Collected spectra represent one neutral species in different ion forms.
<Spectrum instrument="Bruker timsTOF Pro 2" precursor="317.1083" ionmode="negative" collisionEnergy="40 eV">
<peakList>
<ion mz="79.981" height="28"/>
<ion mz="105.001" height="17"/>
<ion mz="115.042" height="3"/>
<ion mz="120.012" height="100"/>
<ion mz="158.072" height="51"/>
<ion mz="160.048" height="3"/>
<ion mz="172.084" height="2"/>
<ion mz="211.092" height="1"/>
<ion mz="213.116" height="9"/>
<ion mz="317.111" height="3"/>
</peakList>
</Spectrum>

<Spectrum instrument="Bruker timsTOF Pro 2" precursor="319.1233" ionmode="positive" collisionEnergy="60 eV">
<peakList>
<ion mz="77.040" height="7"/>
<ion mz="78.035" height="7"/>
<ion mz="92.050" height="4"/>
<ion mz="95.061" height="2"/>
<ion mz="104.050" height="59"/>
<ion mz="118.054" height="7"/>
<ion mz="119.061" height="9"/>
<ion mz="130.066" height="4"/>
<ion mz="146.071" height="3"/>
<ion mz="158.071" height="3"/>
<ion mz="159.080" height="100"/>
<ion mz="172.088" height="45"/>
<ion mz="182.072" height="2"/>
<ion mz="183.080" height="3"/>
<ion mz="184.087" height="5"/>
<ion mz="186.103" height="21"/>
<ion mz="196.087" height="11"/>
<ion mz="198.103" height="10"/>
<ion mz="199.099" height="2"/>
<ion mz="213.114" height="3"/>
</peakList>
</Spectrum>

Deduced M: 318.1156 from 317.1083 as [M-H]-, 318.1160 from 319.1233 as [M+H]+.
formula: C15H18N4O2S
fragments: from the [M-H]- precursor, 213.116 C12H13N4-, 158.072 C9H8N3-, 120.012 C3H6NO2S-, 105.001 C3H5O2S-, 79.981 H2NO2S-
smiles: O=S(=O)(NC1CCc2nnc(-c3ccccc3)n2C1)C1CC1
